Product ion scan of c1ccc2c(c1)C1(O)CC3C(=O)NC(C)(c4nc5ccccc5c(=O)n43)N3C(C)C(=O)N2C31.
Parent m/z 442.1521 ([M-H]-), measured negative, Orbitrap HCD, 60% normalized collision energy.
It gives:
41.9981 (7) CNO-, 132.0450 (3) C8H6NO-, 145.0403 (100) C8H5N2O-, 156.0451 (7) C10H6NO-, 157.0769 (2) C10H9N2-, 170.0355 (8) C9H4N3O-, 171.0558 (3) C10H7N2O-, 184.0269 (4), 186.0665 (3) C10H8N3O-, 188.0822 (3) C10H10N3O-, 197.0587 (11), 198.0664 (4) C11H8N3O-, 199.0506 (18) C11H7N2O2-, 210.0299 (3) C11H4N3O2-, 212.0822 (9) C12H10N3O-, 224.0579 (2), 225.0535 (23), 226.0612 (5) C12H8N3O2-, 240.0768 (8) C13H10N3O2-
